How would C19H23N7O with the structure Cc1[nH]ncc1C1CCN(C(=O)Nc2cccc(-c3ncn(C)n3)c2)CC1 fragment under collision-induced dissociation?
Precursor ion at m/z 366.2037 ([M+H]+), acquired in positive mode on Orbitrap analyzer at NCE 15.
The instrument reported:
x=366.203 y=100 (C19H24N7O+); x=166.134 y=57 (C9H16N3+); x=192.113 y=32 (C10H14N3O+); x=201.077 y=7 (C10H9N4O+)
